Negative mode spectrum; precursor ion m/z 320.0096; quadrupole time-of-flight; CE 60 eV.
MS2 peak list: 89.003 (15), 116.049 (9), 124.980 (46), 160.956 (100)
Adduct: [M-H]-
Formula: C12H13Cl2NO5
Smiles: COCC(NC(=O)COc1ccc(Cl)cc1Cl)C(=O)O
Name: 2-[2-(2,4-dichlorophenoxy)acetamido]-3-methoxypropanoic acid
